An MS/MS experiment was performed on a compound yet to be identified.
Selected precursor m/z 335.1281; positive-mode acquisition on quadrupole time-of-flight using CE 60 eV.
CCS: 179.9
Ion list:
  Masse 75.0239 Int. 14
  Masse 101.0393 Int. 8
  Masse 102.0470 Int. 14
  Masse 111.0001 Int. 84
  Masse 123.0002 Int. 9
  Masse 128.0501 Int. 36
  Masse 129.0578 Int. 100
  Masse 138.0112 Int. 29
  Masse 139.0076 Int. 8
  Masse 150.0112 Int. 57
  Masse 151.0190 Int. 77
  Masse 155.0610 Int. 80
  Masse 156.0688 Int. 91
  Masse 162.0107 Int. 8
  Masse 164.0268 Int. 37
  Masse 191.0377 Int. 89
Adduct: [M+H]+
Neutral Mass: 334.1197
Precursor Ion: C16H20ClN4O2+
Fragments: 191.0377 C10H8ClN2+, 156.0688 C10H8N2+, 111.0001 C6H4Cl+
Formula: C16H19ClN4O2
Groups: amide, tertiary amine, benzene ring, morpholine, pyrazole, aryl chloride
Smiles: CNC(=O)C1CN(Cc2ccn(-c3ccc(Cl)cc3)n2)CCO1
Name: 4-{[1-(4-chlorophenyl)-1H-pyrazol-3-yl]methyl}-N-methylmorpholine-2-carboxamide
